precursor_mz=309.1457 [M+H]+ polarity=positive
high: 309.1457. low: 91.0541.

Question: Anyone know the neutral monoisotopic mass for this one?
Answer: 308.1386
Question: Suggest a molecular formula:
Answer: C16H16N6O
Question: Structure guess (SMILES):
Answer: O=C1CN(c2ccc3nncn3n2)CCN1Cc1ccccc1
Question: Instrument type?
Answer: Orbitrap ID-X
Question: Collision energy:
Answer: 20% (normalized)
